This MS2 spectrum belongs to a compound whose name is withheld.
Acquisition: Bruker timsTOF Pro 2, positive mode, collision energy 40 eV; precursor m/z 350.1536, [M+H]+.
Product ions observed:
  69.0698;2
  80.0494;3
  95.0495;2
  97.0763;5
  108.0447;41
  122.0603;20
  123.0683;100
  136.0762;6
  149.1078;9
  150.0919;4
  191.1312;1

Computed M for [M+H]+: 350.1536 - 1.0073 = 349.1463
formula_candidates=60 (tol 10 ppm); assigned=C17H23N3O3S; error=+0.9 ppm; rdbe=8
Fragment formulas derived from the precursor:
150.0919 C9H12NO+, loss of C8H12N2O2S
123.0683 C7H9NO+, loss of C10H15N2O2S
122.0603 C7H8NO+, loss of C10H16N2O2S
97.0763 C5H9N2+, loss of C12H15NO3S
The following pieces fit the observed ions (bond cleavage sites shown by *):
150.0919 *C(C)N(*)c1ccc(OC)cc1
123.0683 *N(*)c1ccc(OC)cc1
122.0603 *N(*)c1ccc(OC)cc1
97.0763 *c1cn(C)c(C)n1
The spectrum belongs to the C17H23N3O3S compound COc1ccc(N(C(C)C2CC2)S(=O)(=O)c2cn(C)c(C)n2)cc1.
